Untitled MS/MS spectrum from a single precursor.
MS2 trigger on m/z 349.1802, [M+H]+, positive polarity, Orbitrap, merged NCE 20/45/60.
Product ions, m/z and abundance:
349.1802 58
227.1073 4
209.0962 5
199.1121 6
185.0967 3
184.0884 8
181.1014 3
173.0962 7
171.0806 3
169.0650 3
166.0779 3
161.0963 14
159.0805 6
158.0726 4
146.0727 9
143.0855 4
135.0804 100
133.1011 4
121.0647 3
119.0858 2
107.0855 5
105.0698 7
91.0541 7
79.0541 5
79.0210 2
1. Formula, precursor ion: C23H25O3+
2. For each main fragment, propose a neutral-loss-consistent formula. 184.0884 C13H12O+; 161.0963 C11H13O+; 146.0727 C10H10O+
3. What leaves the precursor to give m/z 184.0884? C10H13O2
4. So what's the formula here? C23H24O3
5. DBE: 12
6. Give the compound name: Pentagamavunon-1
7. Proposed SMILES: Cc1cc(C=C2CCC(=Cc3cc(C)c(O)c(C)c3)C2=O)cc(C)c1O
